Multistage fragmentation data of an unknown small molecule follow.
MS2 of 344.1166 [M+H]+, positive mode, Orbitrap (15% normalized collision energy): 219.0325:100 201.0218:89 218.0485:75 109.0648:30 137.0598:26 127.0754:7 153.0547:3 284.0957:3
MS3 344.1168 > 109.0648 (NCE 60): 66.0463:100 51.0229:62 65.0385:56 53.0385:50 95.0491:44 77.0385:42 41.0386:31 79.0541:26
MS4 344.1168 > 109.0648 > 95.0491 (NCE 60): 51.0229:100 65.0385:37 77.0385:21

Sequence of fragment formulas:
C15H22NO6S+ -(C8H13NO5S)-> C7H9O+ -(CH2)-> C6H7O+
{"formula": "C15H21NO6S", "smiles": "c1cc(OC)c(S(=O)(=O)NC2(CC(=O)O)CCCC2)cc1OC"}
